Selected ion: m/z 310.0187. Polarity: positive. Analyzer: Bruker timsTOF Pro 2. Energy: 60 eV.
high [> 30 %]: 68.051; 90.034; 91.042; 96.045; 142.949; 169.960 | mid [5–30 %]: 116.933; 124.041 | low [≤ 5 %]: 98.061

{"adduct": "[M+H]+", "neutral_mass": "309.0113", "formula": "C12H12BrN3O2", "fragments": "169.960 C6H5BrN+, 96.045 C5H6NO+, 91.042 C6H5N+, 90.034 C6H4N+, 68.051 C4H6N+", "smiles": "Cc1nc(C)c(C(=O)NCc2cc(Br)ccn2)o1"}
